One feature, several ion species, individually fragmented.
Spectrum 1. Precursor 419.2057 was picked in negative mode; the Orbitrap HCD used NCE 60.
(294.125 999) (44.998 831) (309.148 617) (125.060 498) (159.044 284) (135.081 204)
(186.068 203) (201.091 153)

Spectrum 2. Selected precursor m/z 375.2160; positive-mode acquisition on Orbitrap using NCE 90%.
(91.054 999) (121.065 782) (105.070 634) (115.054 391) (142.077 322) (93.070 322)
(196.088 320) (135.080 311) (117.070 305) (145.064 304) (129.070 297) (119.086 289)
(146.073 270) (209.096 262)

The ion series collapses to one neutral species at 374.2075 from 419.2057 as [M+HCOO]-, 374.2087 from 375.2160 as [M+H]+.
formula: C22H30O5
fragments: from the [M+H]+ precursor, 142.077 C11H10+; 121.065 C8H9O+; 115.054 C9H7+; 105.070 C8H9+; 91.054 C7H7+
name: methylprednisolone
smiles: CC1CC2C(C(O)CC3(C)C2CCC3(O)C(=O)CO)C2(C)C=CC(=O)C=C12
